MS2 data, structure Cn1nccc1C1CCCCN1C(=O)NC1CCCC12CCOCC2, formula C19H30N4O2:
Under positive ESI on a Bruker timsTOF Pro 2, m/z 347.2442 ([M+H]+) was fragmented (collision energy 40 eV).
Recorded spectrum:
84.081 322 [C5H10N+], 95.061 127 [C5H7N2+], 95.086 57 [C7H11+], 121.077 68 [C7H9N2+], 149.108 106 [C9H13N2+], 166.135 51 [C9H16N3+], 192.114 999 [C10H14N3O+]
CCS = 179.0
